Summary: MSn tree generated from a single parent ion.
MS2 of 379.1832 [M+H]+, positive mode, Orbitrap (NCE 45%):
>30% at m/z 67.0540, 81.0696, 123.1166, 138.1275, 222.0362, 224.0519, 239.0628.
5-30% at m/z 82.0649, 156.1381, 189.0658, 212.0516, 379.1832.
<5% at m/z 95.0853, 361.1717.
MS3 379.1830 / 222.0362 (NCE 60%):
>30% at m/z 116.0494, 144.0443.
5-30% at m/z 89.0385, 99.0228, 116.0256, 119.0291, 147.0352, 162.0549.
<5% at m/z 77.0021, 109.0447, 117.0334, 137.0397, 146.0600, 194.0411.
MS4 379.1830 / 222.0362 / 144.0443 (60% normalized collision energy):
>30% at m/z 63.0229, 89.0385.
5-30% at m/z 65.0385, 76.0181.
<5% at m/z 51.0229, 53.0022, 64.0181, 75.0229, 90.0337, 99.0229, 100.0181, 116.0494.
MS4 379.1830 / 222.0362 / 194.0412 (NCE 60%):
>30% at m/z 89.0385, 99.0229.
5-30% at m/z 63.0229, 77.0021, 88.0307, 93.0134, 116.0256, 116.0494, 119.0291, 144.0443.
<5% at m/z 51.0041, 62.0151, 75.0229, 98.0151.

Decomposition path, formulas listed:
C20H25F2N2O3+, minus C9H19NO gives C11H6F2NO2+, minus C2F2O gives C9H6NO+
C20H25F2N2O3+, minus C9H19NO gives C11H6F2NO2+, minus CO gives C10H6F2NO+
Molecular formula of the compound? C20H24F2N2O3
Compound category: Quinolines and derivatives / Quinoline carboxamides
Proposed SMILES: CC(C)(O)C1CCC(NC(=O)c2cnc3cc(OC(F)F)ccc3c2)CC1
Proper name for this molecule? HPGDS inhibitor 2
